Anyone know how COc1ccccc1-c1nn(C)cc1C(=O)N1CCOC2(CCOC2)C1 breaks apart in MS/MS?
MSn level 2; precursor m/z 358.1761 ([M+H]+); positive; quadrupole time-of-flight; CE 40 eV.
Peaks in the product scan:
83.0503; 3
118.0661; 2
146.0606; 4
159.0921; 3
160.0764; 3
187.0873; 24
200.0587; 44
215.0820; 100
CCS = 183.7
